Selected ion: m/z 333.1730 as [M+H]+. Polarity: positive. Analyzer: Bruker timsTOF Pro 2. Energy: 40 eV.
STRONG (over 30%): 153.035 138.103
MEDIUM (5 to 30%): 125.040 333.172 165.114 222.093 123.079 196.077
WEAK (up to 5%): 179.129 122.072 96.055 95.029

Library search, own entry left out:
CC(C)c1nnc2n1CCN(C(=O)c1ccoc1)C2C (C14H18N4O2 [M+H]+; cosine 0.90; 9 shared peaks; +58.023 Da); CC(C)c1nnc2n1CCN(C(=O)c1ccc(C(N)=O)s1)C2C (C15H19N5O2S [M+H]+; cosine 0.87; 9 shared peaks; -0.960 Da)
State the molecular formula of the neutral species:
C17H21FN4O2
Which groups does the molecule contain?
amide, methoxy, benzene ring, aryl fluoride
Putative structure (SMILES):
COc1cccc(C(=O)N2CCn3c(C(C)C)nnc3C2C)c1F
